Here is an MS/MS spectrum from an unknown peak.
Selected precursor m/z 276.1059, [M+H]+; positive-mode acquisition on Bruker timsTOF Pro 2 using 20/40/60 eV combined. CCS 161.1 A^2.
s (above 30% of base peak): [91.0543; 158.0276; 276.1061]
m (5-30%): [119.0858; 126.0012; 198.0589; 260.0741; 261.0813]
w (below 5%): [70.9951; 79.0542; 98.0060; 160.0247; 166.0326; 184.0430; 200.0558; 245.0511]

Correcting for [M+H]+, the parent compound comes out at 276.1059 - 1.0073 = 275.0986 Da.
Candidates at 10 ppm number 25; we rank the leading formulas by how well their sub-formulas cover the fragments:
C15H17NO2S +2.3 ppm, 93%
C12H18FNO3S -1.9 ppm, 87%
C12H21NO2S2 -10.0 ppm, 86%
C10H12F3N5O -2.8 ppm, 82%
Top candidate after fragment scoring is C15H17NO2S at +2.3 ppm with RDBE 8.
Fragment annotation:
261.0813 C14H15NO2S+, loss of a methyl radical (CH3)
260.0741 C14H14NO2S+, loss of CH4
245.0511 C13H11NO2S+, loss of C2H7
198.0589 C9H12NO2S+, loss of benzene (C6H6)
158.0276 C6H8NO2S+, loss of C9H10
126.0012 C5H4NOS+, loss of C10H14O
119.0858 C9H11+, loss of C6H7NO2S
This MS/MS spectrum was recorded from COC(=O)c1sc(C(C)(C)c2ccccc2)nc1C, which has the formula C15H17NO2S.
